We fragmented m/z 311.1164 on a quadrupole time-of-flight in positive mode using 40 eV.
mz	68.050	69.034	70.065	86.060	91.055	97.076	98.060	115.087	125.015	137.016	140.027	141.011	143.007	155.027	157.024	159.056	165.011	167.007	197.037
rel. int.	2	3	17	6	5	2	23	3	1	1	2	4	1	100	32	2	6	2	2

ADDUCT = [M+H]+
FORMULA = C15H19ClN2O3
SMILES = COC(=O)CC(NC(=O)C1CCNC1)c1ccc(Cl)cc1
